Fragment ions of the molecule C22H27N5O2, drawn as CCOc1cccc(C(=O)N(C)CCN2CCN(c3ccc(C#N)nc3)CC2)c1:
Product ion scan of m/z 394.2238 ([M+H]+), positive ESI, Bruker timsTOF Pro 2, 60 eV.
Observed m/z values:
- s >30%: 121.029 [C7H5O2+] 178.087 [C10H12NO2+] 206.118 [C12H16NO2+] 149.060 [C9H9O2+] 121.065 [C8H9O+]
- m 5-30%: 93.034 [C6H5O+] 177.079 149.083 77.039 [C6H5+] 91.055 [C7H7+] 122.063 148.076 [C9H10NO+]
